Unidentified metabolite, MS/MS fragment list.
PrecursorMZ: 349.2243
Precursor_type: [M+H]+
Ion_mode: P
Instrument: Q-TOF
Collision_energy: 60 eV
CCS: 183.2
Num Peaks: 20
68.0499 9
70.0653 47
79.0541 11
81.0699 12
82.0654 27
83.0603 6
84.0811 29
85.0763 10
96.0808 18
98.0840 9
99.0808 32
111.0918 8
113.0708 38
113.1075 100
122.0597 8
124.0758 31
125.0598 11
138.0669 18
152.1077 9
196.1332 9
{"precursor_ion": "C18H29N4O3+", "formula": "C18H28N4O3", "groups": "amide; tertiary amine", "smiles": "CC1OCCCC1C(=O)N1CCCN(Cc2noc(C3CC3)n2)CC1"}
